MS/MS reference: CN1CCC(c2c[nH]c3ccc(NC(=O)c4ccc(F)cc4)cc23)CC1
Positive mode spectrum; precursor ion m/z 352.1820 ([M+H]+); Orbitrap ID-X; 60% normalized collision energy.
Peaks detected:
- over 30%: 55.0541 [C4H7+], 70.0649 [C4H8N+], 98.0962 [C6H12N+]
- 5 to 30%: 42.0338 [C2H4N+], 44.0494 [C2H6N+], 96.0805 [C6H10N+], 123.0239 [C7H4FO+]
- up to 5%: 69.0697 [C5H9+], 83.0727 [C5H9N+], 118.0411, 281.1094 [C17H14FN2O+]
